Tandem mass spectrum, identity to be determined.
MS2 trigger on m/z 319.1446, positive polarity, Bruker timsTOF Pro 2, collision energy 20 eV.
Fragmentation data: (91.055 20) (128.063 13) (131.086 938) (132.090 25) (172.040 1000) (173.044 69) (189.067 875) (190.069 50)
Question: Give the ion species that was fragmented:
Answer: [M+H]+
Question: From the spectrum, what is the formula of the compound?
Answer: C20H18N2O2
Question: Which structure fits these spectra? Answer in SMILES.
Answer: CC1Cc2ccccc2C1NC(=O)c1c[nH]c2ccccc2c1=O
